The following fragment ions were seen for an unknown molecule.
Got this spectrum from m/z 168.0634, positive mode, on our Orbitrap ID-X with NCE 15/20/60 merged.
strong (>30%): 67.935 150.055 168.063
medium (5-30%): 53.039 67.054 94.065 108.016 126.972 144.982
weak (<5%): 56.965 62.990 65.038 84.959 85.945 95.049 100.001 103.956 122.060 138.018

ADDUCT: [M+Na]+
NEUTRAL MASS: 145.0739
PRECURSOR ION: C6H11NNaO3+
FORMULA: C6H11NO3
CLASS: Carboxylic acids and derivatives / Amino acids, peptides, and analogues
NAME: 4-Acetamidobutyric acid
SMILES: CC(=O)NCCCC(=O)O
MAIN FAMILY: Hominidae
